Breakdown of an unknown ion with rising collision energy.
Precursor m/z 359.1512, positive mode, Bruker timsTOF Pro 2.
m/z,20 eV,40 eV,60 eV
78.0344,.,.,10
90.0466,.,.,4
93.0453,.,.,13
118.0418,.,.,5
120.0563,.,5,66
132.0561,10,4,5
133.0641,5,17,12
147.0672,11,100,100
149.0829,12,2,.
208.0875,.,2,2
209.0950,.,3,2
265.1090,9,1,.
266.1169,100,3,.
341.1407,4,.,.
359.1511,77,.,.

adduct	[M+H]+
fragments	149.0829 C7H9N4+; 147.0672 C7H7N4+; 133.0641 C9H9O+; 120.0563 C6H6N3+
formula	C21H18N4O2
name	2-phenoxy-2-phenyl-N-({[1,2,4]triazolo[4,3-a]pyridin-3-yl}methyl)acetamide
smiles	O=C(NCc1nnc2ccccn12)C(Oc1ccccc1)c1ccccc1
